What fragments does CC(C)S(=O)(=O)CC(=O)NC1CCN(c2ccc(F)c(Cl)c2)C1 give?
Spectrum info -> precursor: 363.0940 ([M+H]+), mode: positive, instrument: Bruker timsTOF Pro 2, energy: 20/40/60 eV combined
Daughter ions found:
w, below 5%: 135.048, 148.056, 163.080
m, 5-30%: 128.991, 158.017, 196.034, 197.041, 215.075, 257.086
s, above 30% of base peak: 156.002, 198.049, 363.094
CCS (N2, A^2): 181.8
